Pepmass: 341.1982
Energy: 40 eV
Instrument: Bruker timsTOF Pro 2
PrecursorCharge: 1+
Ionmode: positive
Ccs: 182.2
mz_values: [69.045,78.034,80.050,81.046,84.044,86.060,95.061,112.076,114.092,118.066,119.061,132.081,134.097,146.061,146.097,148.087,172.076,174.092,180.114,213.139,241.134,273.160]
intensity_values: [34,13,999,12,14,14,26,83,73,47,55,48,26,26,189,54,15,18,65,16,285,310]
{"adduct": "[M+H]+", "formula": "C19H24N4O2", "smiles": "COC1CC(c2ncc[nH]2)N(CC(=O)N2CCCc3ccccc32)C1"}
